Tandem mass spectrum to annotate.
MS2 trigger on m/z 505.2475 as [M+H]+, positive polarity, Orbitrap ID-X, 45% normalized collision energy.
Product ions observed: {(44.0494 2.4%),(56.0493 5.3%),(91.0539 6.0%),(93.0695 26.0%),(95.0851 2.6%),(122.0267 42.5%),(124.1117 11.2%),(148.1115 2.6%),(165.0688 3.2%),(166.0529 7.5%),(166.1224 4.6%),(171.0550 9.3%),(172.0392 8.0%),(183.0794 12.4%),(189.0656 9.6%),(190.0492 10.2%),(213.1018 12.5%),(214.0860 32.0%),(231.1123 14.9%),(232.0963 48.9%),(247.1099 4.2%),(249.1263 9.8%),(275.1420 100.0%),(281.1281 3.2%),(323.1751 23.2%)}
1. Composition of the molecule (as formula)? C25H36N4O5S
2. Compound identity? Velusetrag
3. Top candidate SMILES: CC(C)n1c(=O)c(C(=O)NC2CC3CCC(C2)N3CC(O)CN(C)S(C)(=O)=O)cc2ccccc21
